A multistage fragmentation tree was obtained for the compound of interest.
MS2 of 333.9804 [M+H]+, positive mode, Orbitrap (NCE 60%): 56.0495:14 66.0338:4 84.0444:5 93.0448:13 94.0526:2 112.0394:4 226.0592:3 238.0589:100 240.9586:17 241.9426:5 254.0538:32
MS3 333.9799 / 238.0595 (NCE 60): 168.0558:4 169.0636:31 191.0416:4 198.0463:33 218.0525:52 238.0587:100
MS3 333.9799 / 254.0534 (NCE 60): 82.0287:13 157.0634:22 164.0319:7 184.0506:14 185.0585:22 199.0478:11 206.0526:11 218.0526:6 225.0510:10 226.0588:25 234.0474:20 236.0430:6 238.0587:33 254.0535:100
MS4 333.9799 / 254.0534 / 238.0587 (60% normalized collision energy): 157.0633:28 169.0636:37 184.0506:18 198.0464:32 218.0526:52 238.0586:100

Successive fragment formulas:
C11H8BrF3N3O+, minus BrHO gives C11H7F3N3+
C11H8BrF3N3O+, minus BrH gives C11H7F3N3O+, minus O gives C11H7F3N3+
FORMULA	C11H7BrF3N3O
SMILES	Oc1cccnc1Nc1ncc(C(F)(F)F)cc1Br
NAME	2-{[3-bromo-5-(trifluoromethyl)pyridin-2-yl]amino}pyridin-3-ol
